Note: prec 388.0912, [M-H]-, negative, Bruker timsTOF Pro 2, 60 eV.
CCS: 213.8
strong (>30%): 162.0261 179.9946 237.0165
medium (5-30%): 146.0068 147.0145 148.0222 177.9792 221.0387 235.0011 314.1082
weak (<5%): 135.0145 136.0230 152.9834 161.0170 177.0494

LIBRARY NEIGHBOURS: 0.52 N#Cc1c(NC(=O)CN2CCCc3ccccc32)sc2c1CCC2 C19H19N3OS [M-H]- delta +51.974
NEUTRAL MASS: 389.0980
CANDIDATE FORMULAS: C17H19N5O2S2 (+1.2 ppm), C14H17F2N5O4S (+4.0 ppm), C13H17ClFN7O4 (-7.7 ppm); 157 CHNOPSFCl formulas within 10 ppm
FORMULA: C17H19N5O2S2
FRAGMENTS: 237.0165 C10H9N2OS2-, 235.0011 C10H7N2OS2-, 162.0261 C8H6N2S-
SMILES: Cc1cc(NC(=O)CSc2nc3sc4c(c3c(=O)n2C)CCC4)n(C)n1
